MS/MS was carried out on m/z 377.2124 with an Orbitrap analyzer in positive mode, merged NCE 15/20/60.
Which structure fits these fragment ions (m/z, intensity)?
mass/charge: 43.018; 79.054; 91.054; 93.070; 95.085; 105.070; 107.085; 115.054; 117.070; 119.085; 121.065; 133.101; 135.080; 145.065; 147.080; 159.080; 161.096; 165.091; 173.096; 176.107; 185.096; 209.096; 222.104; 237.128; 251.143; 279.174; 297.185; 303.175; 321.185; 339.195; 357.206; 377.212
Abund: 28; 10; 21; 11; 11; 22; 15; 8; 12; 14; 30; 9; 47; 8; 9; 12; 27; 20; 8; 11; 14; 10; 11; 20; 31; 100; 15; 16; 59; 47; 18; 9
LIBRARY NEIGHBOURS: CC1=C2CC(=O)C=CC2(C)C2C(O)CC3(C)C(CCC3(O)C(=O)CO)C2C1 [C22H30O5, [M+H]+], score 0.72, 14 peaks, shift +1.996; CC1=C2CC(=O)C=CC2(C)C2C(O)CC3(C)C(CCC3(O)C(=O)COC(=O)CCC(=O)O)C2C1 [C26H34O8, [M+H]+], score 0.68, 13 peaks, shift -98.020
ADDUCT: [M+H]+
NEUTRAL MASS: 376.2050
CANDIDATE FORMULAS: C22H29FO4 (+0.4 ppm), C13H23F3N10 (-2.1 ppm), C15H26F6N4 (-2.8 ppm), C17H33ClN4OS (-3.3 ppm); 26 CHNOPSFCl formulas within 5 ppm
FORMULA: C22H29FO4
FRAGMENTS: 321.185 C22H25O2+; 279.174 C20H23O+; 135.080 C9H11O+
CLASS: Steroids and steroid derivatives / Pregnane steroids
NAME: fluorometholone
SMILES: CC(=O)C1(O)CCC2C3CC(C)C4=CC(=O)C=CC4(C)C3(F)C(O)CC21C
